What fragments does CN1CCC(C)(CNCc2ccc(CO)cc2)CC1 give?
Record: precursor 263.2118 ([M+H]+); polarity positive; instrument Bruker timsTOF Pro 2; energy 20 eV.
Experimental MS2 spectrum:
m/z;relative abundance
121.0651;6
126.1282;100
232.1699;6
263.2127;58
Collision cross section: 161.1
